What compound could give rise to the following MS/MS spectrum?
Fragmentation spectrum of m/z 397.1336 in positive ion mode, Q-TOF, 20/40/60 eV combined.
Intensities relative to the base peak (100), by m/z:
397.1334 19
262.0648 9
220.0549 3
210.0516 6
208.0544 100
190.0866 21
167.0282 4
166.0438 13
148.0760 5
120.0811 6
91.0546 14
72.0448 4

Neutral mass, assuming [M+H]+: 397.1336 - 1.0073 = 396.1263 Da.
We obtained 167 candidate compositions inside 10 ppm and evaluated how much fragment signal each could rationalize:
C18H14F2N8O +1.2 ppm, 100%
C14H19F3N4O6 +1.7 ppm, 100%
C20H20N4O3S +1.8 ppm, 100%
C12H16N10O6 +2.3 ppm, 100%
Explained-intensity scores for C20H20N4O3S and C12H16N10O6 are indistinguishable; the molecular formula is C20H20N4O3S (+1.8 ppm, RDBE 13).
My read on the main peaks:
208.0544 C9H10N3OS+, loss of C11H11NO2
190.0866 C11H12NO2+, loss of C9H9N3OS
166.0438 C7H8N3S+, loss of C13H13NO3
120.0811 C8H10N+, loss of C12H11N3O3S
91.0546 C7H7+, loss of C13H14N4O3S; benzyl/tropylium
Suggested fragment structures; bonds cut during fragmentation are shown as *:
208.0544 *Nc1nc2ccc(NC(C)=O)cc2s1
190.0866 *C(=O)CCNC(=O)Cc1ccccc1
166.0438 *Nc1ccc2nc(N*)sc2c1
91.0546 *Cc1ccccc1
Output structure CC(=O)Nc1ccc2nc(NC(=O)CCNC(=O)Cc3ccccc3)sc2c1, formula C20H20N4O3S.
